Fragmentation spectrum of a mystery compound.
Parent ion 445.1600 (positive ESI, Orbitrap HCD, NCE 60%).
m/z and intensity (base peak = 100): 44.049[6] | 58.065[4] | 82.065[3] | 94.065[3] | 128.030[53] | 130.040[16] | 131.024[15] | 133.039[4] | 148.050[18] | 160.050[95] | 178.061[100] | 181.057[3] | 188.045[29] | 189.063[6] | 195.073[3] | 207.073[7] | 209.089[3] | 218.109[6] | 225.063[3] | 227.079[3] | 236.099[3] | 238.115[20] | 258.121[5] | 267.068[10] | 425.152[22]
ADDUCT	[M+H]+
FRAGMENTS	425.152 C21H19F2N6O2+; 238.115 C12H14F2N3+; 188.045 C9H6N3O2+; 160.050 C8H6N3O+; 128.030 C6H4F2N+
NEUTRAL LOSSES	FH (hydrogen fluoride) to 425.152
FORMULA	C21H19F3N6O2
RDBE	14
SMILES	O=C(Cn1cnc2ncccc2c1=O)N1CC2CN(c3ccc(C(F)(F)F)cn3)CC2C1
